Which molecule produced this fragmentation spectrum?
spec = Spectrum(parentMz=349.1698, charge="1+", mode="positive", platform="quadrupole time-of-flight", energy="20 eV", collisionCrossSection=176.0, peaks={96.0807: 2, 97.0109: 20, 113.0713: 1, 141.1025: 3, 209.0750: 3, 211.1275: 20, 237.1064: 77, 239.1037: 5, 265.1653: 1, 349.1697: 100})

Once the [M+H]+ adduct is accounted for, M = 349.1698 - 1.0073 = 348.1625 Da.
Mass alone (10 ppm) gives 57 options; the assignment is C17H24N4O2S, error +1.5 ppm, RDBE 8.
The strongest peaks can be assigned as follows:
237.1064 C12H17N2OS+, loss of C5H8N2O
211.1275 C11H19N2S+, loss of C6H6N2O2
141.1025 C7H13N2O+, loss of C10H12N2OS
97.0109 C5H5S+, loss of C12H20N4O2
Cleavage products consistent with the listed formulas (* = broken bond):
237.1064 *C(=O)NCC1CCCN(Cc2cccs2)C1
211.1275 *NCC1CCCN(Cc2cccs2)C1
141.1025 *C(=O)NCC1CCCN(*)C1
97.0109 *Cc1cccs1
Everything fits 3-[(5-methyl-1,2-oxazol-3-yl)methyl]-1-({1-[(thiophen-2-yl)methyl]piperidin-3-yl}methyl)urea, C17H24N4O2S, SMILES Cc1cc(CNC(=O)NCC2CCCN(Cc3cccs3)C2)no1.
